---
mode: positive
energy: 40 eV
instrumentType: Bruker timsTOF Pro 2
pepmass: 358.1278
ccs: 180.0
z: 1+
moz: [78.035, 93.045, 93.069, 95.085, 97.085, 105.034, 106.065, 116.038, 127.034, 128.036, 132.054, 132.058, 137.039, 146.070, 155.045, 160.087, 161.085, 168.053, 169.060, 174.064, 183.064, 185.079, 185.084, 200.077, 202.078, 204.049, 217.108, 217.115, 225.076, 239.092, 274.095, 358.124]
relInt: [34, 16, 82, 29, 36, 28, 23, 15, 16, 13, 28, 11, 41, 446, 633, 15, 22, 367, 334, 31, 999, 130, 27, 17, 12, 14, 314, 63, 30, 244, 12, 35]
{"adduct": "[M+Na]+", "formula": "C18H17N5O2", "smiles": "CC(Oc1ccccc1C#N)C(=O)N(C)Cc1nnc2ccccn12", "name": "2-(2-cyanophenoxy)-N-methyl-N-({[1,2,4]triazolo[4,3-a]pyridin-3-yl}methyl)propanamide"}
